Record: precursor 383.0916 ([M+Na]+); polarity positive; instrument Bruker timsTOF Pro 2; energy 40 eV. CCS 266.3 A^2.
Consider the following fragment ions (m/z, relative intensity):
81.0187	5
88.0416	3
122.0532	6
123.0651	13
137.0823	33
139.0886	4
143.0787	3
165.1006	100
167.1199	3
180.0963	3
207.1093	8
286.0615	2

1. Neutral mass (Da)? 360.1007
2. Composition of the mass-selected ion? C16H22Cl2N2NaO3+
3. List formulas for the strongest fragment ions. 207.1093 C9H16N2NaO2+; 165.1006 C7H14N2NaO+; 123.0651 C5H10NNaO+; 81.0187 C2H4NNaO+
4. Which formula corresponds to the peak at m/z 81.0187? C2H4NNaO+
5. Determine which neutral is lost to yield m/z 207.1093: C7H6Cl2O
6. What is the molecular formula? C16H22Cl2N2O3
7. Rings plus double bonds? 6
8. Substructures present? amide; benzene ring; aryl chloride
9. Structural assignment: CC(Oc1ccc(Cl)cc1Cl)C(=O)N(C)CC(=O)NC(C)(C)C
